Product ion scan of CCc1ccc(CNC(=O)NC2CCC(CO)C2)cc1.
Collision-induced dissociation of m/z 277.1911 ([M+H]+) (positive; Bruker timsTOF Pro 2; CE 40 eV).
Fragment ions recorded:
Low (up to 5%): 103.0549 [C8H7+] 98.0967 [C6H12N+] | Mid (5 to 30%): 116.1075 [C6H14NO+] 79.0548 [C6H7+] 117.0704 [C9H9+] 104.0623 [C8H8+] 77.0392 [C6H5+] | High (over 30%): 119.0860 [C9H11+] 81.0704 [C6H9+] 91.0547 [C7H7+]
